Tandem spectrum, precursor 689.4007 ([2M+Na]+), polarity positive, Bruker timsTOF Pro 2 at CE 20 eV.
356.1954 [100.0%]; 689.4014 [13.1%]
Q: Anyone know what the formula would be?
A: C18H27N3O3
